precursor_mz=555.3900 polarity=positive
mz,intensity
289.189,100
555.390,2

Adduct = [2M+Na]+
Neutral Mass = 266.1994
Formula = C15H26N2O2
Instrument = Bruker timsTOF Pro 2
Collision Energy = 20 eV
Ccs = 259.1
